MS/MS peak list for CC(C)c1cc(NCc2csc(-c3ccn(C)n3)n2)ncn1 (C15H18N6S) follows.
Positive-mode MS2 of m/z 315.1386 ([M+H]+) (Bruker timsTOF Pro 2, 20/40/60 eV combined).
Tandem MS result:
m/z:
178.0442 315.1391 108.0564 70.9954 180.0407 138.1033
height:
1.00 0.50 0.30 0.15 0.06 0.03
CCS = 177.1
